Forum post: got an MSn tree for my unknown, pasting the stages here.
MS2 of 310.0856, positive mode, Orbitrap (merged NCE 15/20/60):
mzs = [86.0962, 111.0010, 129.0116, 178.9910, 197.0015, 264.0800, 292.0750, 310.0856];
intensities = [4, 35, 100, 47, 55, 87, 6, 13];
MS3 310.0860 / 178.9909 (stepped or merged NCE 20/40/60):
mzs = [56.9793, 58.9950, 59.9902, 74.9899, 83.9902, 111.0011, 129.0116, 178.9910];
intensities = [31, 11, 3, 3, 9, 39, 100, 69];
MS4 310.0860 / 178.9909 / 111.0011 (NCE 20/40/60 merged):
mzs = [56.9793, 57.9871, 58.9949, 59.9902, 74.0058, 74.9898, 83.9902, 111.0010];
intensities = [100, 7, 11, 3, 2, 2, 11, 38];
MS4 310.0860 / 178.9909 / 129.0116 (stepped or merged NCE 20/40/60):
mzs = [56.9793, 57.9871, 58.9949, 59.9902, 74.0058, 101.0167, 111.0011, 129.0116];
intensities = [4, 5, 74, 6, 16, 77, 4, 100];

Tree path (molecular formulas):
C13H16N3O4S+, minus C6H13NO2 gives C7H3N2O2S+
Adduct	[M+H]+
Formula	C13H15N3O4S
Smiles	CC(C)CC(NC(=O)c1cnc2sccn2c1=O)C(=O)O
